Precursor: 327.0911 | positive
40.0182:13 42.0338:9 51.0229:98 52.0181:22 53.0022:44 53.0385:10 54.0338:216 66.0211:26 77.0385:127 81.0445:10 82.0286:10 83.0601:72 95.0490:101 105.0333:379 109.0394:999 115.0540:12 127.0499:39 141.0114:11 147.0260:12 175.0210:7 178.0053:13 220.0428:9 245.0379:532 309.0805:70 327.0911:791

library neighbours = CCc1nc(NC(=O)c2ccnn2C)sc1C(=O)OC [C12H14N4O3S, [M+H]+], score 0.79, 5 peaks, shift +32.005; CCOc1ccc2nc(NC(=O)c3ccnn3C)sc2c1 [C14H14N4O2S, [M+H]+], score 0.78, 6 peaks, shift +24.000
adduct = [M+H]+
candidate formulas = C16H20ClO3P (-0.1 ppm), C16H14N4O2S (+0.2 ppm), C14H8F2N8 (-0.5 ppm), C24H10N2 (-1.8 ppm), C12H20Cl2F4O (+3.3 ppm); 40 CHNOPSFCl formulas within 5 ppm
formula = C16H14N4O2S
precursor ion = C16H15N4O2S+
smiles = CC(=O)c1sc(NC(=O)c2ccnn2C)nc1-c1ccccc1
instrument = Orbitrap ID-X, MSn scans merged into one pseudo-MS2
collision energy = NCE 20/30/40/60 merged
